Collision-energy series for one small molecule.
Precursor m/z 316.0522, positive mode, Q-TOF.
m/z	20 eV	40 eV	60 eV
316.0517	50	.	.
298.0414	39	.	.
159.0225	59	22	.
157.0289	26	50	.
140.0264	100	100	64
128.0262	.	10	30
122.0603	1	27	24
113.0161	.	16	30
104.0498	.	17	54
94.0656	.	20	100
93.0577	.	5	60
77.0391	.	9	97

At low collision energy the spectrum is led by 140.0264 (C7H7ClN+); at high energy, 94.0656 (C6H8N+) takes over.
Adduct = [M+H]+
Fragments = 298.0414 C12H13ClN3O2S+; 159.0225 C5H7N2O2S+; 140.0264 C7H7ClN+; 128.0262 C6H7ClN+; 122.0603 C7H8NO+; 113.0161 C4H5N2S+; 104.0498 C7H6N+; 94.0656 C6H8N+
Formula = C12H14ClN3O3S
Name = N-[2-chloro-3-(hydroxymethyl)phenyl]-1,2-dimethyl-1H-imidazole-4-sulfonamide
Smiles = Cc1nc(S(=O)(=O)Nc2cccc(CO)c2Cl)cn1C
